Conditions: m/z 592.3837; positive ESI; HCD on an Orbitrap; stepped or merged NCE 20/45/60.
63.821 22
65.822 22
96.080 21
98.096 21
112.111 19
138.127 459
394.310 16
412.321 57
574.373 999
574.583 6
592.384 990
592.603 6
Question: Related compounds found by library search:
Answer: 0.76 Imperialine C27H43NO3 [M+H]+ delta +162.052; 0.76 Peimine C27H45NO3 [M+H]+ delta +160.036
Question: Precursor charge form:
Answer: [M+H]+
Question: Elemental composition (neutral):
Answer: C33H53NO8
Question: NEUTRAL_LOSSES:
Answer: H2O (water) to 574.373, C6H12O6 (a hexose) to 412.321
Question: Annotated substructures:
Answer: ketone, alcohol, tertiary amine, glycoside, piperidine
Question: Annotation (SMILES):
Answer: CC1CCC2N(C1)CC1C3CC4C(CC(=O)C5CC(OC6OC(CO)C(O)C(O)C6O)CCC54C)C3CCC1C2(C)O
Question: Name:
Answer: Imperialine 3-beta-D-glucoside
